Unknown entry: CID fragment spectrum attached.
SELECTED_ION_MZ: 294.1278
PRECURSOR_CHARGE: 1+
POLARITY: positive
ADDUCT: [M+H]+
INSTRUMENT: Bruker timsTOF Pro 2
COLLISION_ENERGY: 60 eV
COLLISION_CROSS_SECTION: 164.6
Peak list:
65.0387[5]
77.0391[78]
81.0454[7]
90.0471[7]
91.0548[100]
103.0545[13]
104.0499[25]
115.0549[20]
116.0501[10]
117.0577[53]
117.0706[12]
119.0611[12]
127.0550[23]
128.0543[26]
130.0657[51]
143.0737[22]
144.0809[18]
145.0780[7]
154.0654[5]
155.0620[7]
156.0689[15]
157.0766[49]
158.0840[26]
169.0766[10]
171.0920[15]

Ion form [M+H]+; neutral M computed as 294.1278 - 1.0073 = 293.1205.
A 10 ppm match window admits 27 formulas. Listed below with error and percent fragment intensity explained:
C12H13F2N7 +1.6 ppm, 93%
C9H14F3N7O -2.3 ppm, 83%
C14H19N3O2S +2.5 ppm, 93%
Coverage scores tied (C14H19N3O2S, C12H13F2N7); formula set to C14H19N3O2S (+2.5 ppm, RDBE 7).
Fragment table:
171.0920 C11H11N2+, loss of C3H9NO2S
158.0840 C10H10N2+, loss of C4H10NO2S
157.0766 C10H9N2+, loss of C4H11NO2S
156.0689 C10H8N2+, loss of C4H12NO2S
77.0391 C6H5+, loss of C8H15N3O2S; phenyl
Our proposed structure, C(Cc1ccn(-c2ccccc2)n1)NS(=O)(=O)CCC, matches the formula C14H19N3O2S.
